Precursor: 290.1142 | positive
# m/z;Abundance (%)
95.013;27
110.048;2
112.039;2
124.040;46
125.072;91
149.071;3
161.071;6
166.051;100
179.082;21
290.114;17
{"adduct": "[M+H]+", "formula": "C14H15N3O4", "precursor_ion": "C14H16N3O4+", "fragments": "179.082 C9H11N2O2+; 166.051 C8H8NO3+; 161.071 C9H9N2O+; 149.071 C8H9N2O+; 125.072 C6H9N2O+; 124.040 C6H6NO2+; 95.013 C5H3O2+", "groups": "amide; methoxy; pyridine; furan", "smiles": "COc1ccc(NC(=O)CCNC(=O)c2ccoc2)cn1", "instrument": "Bruker timsTOF Pro 2", "collision_energy": "20 eV", "ccs": "167.7"}
